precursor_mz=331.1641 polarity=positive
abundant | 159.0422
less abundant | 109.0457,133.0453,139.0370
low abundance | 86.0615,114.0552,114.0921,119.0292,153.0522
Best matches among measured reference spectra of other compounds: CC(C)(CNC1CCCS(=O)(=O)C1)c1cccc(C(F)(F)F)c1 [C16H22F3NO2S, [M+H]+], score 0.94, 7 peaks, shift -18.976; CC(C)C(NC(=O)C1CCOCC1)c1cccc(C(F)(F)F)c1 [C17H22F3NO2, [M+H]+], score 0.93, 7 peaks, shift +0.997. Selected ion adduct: [M+H]+. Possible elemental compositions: C12H23N6O3P (-0.3 ppm), C18H22N2O4 (-3.4 ppm), C16H21F3N2O2 (+4.0 ppm), C14H26N4OS2 (+6.1 ppm); 45 CHNOPSFCl formulas within 10 ppm. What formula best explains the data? C16H21F3N2O2. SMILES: CC(CC(N)=O)C(=O)NC(c1cccc(C(F)(F)F)c1)C(C)C. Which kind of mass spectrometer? Bruker timsTOF Pro 2. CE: 60 eV. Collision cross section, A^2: 248.1.
